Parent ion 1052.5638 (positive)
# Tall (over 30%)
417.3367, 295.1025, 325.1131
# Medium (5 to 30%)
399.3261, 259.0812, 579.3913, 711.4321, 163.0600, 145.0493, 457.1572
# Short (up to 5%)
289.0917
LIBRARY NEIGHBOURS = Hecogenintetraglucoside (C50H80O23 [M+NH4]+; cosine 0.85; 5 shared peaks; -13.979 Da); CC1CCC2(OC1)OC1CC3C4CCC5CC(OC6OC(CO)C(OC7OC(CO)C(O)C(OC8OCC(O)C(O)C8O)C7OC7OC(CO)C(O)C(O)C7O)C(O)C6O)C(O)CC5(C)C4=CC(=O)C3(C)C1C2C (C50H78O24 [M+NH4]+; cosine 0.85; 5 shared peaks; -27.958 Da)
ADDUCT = [M+NH4]+
FORMULA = C50H82O22
FRAGMENTS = 579.3913 C33H55O8+; 417.3367 C27H45O3+; 399.3261 C27H43O2+; 163.0600 C6H11O5+; 145.0493 C6H9O4+
CLASS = Steroidal glycosides
NP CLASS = Terpenoids > Steroids
GROUPS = alcohol, glycoside, steroid-type tetracycle
SMILES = CC1CCC2(OC1)OC1CC3C4CCC5CC(OC6OC(CO)C(OC7OC(COC8OCC(O)C(O)C8O)C(OC8OC(CO)C(O)C(O)C8O)C(O)C7O)C(O)C6O)CCC5(C)C4CCC3(C)C1C2C
REPORTED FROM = Asparagus filicinus
INSTRUMENT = Orbitrap ID-X
COLLISION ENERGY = NCE 15%
